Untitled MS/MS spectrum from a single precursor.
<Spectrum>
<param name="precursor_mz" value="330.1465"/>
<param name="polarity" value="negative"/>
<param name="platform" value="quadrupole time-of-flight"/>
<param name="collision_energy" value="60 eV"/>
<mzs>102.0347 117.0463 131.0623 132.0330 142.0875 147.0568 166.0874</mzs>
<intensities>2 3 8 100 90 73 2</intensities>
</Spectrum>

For [M-H]- the neutral molecule weighs 330.1465 + 1.0073 = 331.1538.
Mass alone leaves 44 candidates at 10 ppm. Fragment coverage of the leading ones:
C10H21N9O2S -0.3 ppm, 100%
C17H21N3O4 +1.7 ppm, 100%
C14H22FN3O5 -1.7 ppm, 100%
Coverage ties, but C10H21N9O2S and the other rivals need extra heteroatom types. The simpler C17H21N3O4 is right (+1.7 ppm; RDBE 9).
Here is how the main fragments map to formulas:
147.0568 C8H7N2O-, loss of C9H13NO3
142.0875 C7H12NO2-, loss of C10H8N2O2
132.0330 C7H4N2O-, loss of C10H16NO3
131.0623 C8H7N2-, loss of C9H13NO4
117.0463 C7H5N2-, loss of C10H15NO4
Substructures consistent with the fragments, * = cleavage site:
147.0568 *n1c(=O)n(C)c2ccccc21
142.0875 *NC1(C(=O)O)CCCCC1
132.0330 *n1c(=O)n(*)c2ccccc21
Confirmed: Cn1c(=O)n(CC(=O)NC2(C(=O)O)CCCCC2)c2ccccc21 (C17H21N3O4).
